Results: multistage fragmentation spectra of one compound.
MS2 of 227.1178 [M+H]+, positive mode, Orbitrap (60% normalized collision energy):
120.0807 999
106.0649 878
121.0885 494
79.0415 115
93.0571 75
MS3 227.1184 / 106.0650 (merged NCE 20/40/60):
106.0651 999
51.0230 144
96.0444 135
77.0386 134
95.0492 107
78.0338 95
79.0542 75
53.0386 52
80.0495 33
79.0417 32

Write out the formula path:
C14H15N2O+, minus C7H7NO gives C7H8N+
Neutral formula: C14H14N2O. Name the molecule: metyrapone. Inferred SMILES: CC(C)(C(=O)c1cccnc1)c1cccnc1.
